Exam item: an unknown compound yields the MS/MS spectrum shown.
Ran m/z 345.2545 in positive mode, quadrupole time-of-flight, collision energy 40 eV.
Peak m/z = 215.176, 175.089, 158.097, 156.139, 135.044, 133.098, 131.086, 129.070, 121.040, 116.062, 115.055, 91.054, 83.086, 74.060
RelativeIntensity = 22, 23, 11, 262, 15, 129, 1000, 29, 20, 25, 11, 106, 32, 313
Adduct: [M+H]+
Formula: C21H32N2O2
Smiles: CC1CCC(N(CCO)CC(=O)N(C)C2CCCc3ccccc32)C1
